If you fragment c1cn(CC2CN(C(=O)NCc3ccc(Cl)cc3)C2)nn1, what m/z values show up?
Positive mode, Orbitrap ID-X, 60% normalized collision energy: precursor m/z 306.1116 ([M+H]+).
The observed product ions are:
MZ:165.077; intensity:4 / MZ:140.026; intensity:12 / MZ:125.015; intensity:100 / MZ:122.071; intensity:4 / MZ:89.038; intensity:3 / MZ:70.065; intensity:6 / MZ:56.049; intensity:13 / MZ:41.038; intensity:4
